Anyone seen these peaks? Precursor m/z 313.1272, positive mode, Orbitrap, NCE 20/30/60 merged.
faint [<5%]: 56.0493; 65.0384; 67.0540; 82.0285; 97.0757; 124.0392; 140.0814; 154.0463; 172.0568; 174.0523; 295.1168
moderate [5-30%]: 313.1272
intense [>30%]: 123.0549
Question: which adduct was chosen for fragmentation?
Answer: [M+H]+
Question: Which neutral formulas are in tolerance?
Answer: C10H21ClN4O5 (-0.4 ppm), C14H15F3N4O (+0.4 ppm), C12H20N6S2 (+2.7 ppm), C11H16F4N4O2 (-3.3 ppm), C10H17N8O2P (-4.1 ppm); 23 CHNOPSFCl formulas within 5 ppm
Question: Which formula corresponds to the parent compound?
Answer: C14H15F3N4O
Question: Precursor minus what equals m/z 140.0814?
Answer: C8H6F3N
Question: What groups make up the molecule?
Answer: amide, pyridine, pyrazole, trifluoromethyl
Question: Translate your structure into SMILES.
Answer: Cc1c(C(=O)NC(C)c2ccc(C(F)(F)F)nc2)cnn1C
